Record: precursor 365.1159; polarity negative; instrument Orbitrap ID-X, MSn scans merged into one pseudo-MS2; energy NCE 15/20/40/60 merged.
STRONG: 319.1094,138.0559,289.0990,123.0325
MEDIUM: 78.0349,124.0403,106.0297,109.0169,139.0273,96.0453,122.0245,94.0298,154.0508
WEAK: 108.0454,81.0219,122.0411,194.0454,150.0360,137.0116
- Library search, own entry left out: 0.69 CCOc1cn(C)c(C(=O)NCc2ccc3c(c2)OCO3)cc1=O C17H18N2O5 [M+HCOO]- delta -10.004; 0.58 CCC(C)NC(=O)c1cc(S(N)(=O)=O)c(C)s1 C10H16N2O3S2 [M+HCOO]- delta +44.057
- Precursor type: [M+HCOO]-
- Candidate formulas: C18H21ClO3 (-0.7 ppm), C16H17FN2O4 (+1.4 ppm), C11H21ClN6OS (-2.8 ppm), C15H22ClFO4 (-4.3 ppm); 29 CHNOPSFCl formulas within 5 ppm
- Molecular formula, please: C16H17FN2O4
- Which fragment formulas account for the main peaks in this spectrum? 319.1094 C16H16FN2O4-; 289.0990 C15H14FN2O3-; 138.0559 C7H8NO2-; 123.0325 C6H5NO2-; 78.0349 C5H4N-
- What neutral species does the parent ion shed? CH2O2 (formic acid from the adduct) to 319.1094
- Suggested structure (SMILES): COc1cn(CC(=O)NCc2ccc(F)cc2)c(CO)cc1=O
